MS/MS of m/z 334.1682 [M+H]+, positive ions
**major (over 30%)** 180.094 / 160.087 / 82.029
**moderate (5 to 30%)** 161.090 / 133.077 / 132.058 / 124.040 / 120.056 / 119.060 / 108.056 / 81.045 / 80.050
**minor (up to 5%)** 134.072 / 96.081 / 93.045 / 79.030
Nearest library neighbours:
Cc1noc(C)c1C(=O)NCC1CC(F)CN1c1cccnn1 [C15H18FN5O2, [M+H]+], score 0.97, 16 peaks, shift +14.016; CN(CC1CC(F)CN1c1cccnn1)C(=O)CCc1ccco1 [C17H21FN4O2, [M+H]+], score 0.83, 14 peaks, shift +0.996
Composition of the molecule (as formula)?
C16H20FN5O2
Major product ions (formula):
180.094 C9H11FN3+, 160.087 C9H10N3+, 124.040 C6H6NO2+, 120.056 C6H6N3+, 108.056 C5H6N3+
Which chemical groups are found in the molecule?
amide; pyrrolidine
Structure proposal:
Cc1noc(C)c1C(=O)N(C)CC1CC(F)CN1c1cccnn1
Which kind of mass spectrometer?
Bruker timsTOF Pro 2
CE:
60 eV
CCS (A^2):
176.6
